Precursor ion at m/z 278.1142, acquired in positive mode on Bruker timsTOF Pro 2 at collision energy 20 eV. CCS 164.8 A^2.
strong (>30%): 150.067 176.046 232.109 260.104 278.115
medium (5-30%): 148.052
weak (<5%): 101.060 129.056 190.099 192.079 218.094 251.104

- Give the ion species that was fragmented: [M+H]+
- Neutral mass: 277.1063
- Formula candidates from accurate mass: C13H15N3O4 (+2.4 ppm), C11H20NO5P (-3.6 ppm), C7H17F2N3O6 (-5.8 ppm); 22 CHNOPSFCl formulas within 10 ppm
- Proposed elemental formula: C13H15N3O4
- For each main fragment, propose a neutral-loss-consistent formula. 260.104 C13H14N3O3+, 232.109 C12H14N3O2+, 176.046 C8H6N3O2+, 150.067 C7H8N3O+, 148.052 C7H6N3O+
- Neutral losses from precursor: H2O (water) to 260.104, CH2O2 (formic acid (or H2O + CO)) to 232.109
- Annotated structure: Cc1noc2ncc(NC(=O)CC(C)CC(=O)O)cc12
